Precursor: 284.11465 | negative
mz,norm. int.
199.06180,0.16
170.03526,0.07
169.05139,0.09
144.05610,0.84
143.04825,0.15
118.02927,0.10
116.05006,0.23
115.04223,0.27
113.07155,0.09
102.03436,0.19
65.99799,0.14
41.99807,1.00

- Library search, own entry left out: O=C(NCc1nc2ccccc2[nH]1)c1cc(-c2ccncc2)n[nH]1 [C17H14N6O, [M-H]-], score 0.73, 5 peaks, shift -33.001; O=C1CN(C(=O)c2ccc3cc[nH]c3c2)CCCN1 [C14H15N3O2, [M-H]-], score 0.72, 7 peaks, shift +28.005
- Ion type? [M-H]-
- What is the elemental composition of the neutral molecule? C14H15N5O2
- Assign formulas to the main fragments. 199.06180 C10H7N4O-; 170.03526 C9H4N3O-; 169.05139 C9H5N4-; 144.05610 C8H6N3-; 143.04825 C8H5N3-; 113.07155 C5H9N2O-; 65.99799 C3NO-; 41.99807 CNO-
- SMILES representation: C1CCN(C(=O)c2cn[nH]c2-c2ccncc2)CC(=O)N1
- Which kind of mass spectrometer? Orbitrap ID-X
- Which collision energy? NCE 60%
